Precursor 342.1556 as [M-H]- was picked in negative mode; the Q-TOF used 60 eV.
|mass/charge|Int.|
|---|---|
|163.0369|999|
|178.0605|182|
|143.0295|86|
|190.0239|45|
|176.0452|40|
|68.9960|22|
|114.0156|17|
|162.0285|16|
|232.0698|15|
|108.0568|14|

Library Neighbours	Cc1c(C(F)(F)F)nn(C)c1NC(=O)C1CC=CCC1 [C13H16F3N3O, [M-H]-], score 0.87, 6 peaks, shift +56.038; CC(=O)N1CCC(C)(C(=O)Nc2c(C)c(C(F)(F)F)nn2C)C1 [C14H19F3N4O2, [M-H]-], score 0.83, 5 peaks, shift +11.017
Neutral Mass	343.1620
Candidate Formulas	C16H25NO7 (-0.7 ppm), C15H20F3N5O (+2.6 ppm), C13H26FNO8 (-4.0 ppm), C17H23F2NO4 (+9.8 ppm); 41 CHNOPSFCl formulas within 10 ppm
Formula	C15H20F3N5O
Precursor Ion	C15H19F3N5O-
Fragments	190.0239 C6H3F3N3O-; 178.0605 C6H7F3N3-; 176.0452 C6H5F3N3-
Smiles	Cc1nn(C)c(C)c1C(C)C(=O)Nc1c(C)c(C(F)(F)F)nn1C
